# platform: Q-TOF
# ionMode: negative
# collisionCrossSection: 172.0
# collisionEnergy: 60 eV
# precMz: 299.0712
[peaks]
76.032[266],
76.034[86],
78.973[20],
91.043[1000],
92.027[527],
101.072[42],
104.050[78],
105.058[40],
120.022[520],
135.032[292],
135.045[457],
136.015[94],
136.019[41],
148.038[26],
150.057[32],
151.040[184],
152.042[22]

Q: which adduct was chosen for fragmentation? [M-H]-. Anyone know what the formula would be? C12H16N2O5S. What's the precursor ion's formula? C12H15N2O5S-. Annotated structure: CCNC(=O)CNS(=O)(=O)c1ccc(C(=O)OC)cc1.
